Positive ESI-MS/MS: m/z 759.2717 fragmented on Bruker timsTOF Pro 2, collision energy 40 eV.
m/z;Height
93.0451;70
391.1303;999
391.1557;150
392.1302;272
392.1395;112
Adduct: [2M+Na]+
Formula: C20H21ClN4O
Smiles: Cc1ccc(Cl)cc1N1CCC(CNC(=O)c2c[nH]c3cccnc23)C1
